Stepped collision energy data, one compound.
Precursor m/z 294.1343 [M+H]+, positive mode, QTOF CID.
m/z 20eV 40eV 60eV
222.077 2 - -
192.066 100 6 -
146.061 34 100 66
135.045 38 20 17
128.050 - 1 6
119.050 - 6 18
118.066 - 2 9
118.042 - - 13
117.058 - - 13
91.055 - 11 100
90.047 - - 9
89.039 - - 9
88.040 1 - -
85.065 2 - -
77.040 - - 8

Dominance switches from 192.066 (C10H10NO3+) to 91.055 (C7H7+) across the collision energy range.
FRAGMENTS	192.066 C10H10NO3+; 146.061 C9H8NO+; 135.045 C8H7O2+; 119.050 C8H7O+; 118.042 C8H6O+; 117.058 C8H7N+; 91.055 C7H7+
FORMULA	C15H19NO5
SMILES	O=C(O)CNC(=O)c1ccccc1COC1CCOCC1
